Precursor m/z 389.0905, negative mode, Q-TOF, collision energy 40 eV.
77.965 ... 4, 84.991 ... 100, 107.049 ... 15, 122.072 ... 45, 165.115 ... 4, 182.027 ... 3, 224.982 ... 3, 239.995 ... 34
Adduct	[M-H]-
Candidate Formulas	C15H17F3N4O3S (+1.1 ppm), C14H19ClF4N2O4 (+2.1 ppm), C15H14F4N4O4 (+6.8 ppm), C13H25ClFN2O4PS (+8.3 ppm); 177 CHNOPSFCl formulas within 10 ppm
Formula	C15H17F3N4O3S
Fragments	239.995 C7H5F3NO3S-, 122.072 C6H8N3-, 84.991 CF3O-
Groups	tertiary amine; sulfonamide; benzene ring; piperazine; imidazole; trifluoromethyl
Smiles	CN1CCN(S(=O)(=O)c2ccccc2OC(F)(F)F)CC1c1ncc[nH]1
